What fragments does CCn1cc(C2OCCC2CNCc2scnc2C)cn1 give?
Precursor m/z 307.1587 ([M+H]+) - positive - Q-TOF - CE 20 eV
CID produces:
**SHORT, ≤ 5 %** 125.0731, 143.0460, 149.1090 [C9H13N2+], 165.0995, 165.1045, 246.1286
**MEDIUM, 5–30 %** 100.0218 [C4H6NS+], 112.0223 [C5H6NS+], 208.1436 [C11H18N3O+]
**TALL, > 30 %** 141.0481 [C6H9N2S+], 167.1186 [C9H15N2O+], 307.1598 [C15H23N4OS+]
CCS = 169.0
